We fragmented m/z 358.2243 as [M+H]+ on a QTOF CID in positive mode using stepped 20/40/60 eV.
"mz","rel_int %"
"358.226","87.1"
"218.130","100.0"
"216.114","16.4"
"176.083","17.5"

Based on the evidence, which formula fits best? C19H27N5O2
Identify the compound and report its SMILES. Cc1cc(CNC(=O)N2CCC3(CNC(=O)C3)C2)cc(N2CCCC2)n1
